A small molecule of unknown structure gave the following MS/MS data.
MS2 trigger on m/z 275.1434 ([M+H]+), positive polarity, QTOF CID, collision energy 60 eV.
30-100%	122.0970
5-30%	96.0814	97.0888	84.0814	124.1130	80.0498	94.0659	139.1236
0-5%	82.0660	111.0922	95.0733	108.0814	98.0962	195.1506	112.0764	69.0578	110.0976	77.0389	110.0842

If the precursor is [M+H]+, then M = 275.1434 - 1.0073 = 274.1361 Da.
Taking C12H22N2O3S from the 18 candidates at 10 ppm (+3.7 ppm error, RDBE 3).
Explained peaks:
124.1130 C8H14N+, loss of C4H9NO3S
122.0970 C8H12N+, loss of C4H11NO3S
97.0888 C6H11N+, loss of C6H12NO3S
96.0814 C6H10N+, loss of C6H13NO3S
94.0659 C6H8N+, loss of C6H15NO3S
84.0814 C5H10N+, loss of C7H13NO3S; tetrahydropyridinium (piperidine type)
80.0498 C5H6N+, loss of C7H17NO3S
Substructure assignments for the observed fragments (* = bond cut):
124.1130 *C1CCN2CCCCC12
122.0970 *C1CCN2CCCCC12
97.0888 *CN1CCCCC1*
96.0814 *CN1CCCCC1*
Structure: CC(C(=O)NC1CCN2CCCCC12)S(C)(=O)=O (C12H22N2O3S).
